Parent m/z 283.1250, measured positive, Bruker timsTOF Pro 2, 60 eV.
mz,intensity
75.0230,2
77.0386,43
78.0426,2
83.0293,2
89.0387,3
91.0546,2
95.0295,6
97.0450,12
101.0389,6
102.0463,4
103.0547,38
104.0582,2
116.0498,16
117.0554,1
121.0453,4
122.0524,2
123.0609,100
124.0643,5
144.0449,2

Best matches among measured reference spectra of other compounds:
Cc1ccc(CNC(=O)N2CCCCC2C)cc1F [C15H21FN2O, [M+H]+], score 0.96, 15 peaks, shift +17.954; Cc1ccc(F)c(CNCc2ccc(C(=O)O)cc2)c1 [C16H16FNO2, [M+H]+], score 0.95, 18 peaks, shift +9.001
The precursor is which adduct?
[M+H]+
Formula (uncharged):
C17H15FN2O
Proposed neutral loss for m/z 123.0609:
C9H8N2O
Which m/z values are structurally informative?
77.0386 = phenyl
What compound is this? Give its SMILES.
Cc1cc(CNC(=O)c2ccc3cc[nH]c3c2)ccc1F
